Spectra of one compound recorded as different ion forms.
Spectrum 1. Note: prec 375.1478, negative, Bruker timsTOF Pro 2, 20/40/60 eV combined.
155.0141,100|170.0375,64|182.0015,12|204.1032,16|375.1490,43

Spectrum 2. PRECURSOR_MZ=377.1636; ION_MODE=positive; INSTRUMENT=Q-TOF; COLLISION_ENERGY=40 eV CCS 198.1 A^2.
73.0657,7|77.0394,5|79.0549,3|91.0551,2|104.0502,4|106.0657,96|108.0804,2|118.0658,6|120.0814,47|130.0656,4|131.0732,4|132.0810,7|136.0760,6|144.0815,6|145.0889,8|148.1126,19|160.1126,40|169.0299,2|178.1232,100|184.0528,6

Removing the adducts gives 376.1551 from 375.1478 as [M-H]-, 376.1563 from 377.1636 as [M+H]+.
{"formula": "C20H25ClN2O3", "fragments": "from the [M+H]+ precursor, 178.1232 C11H16NO+, 160.1126 C11H14N+, 148.1126 C10H14N+, 120.0814 C8H10N+, 106.0657 C7H8N+", "smiles": "O(C)c1cc(Cl)c(C)cc1NC(=O)CN(CC(O)CC)c1ccccc1"}
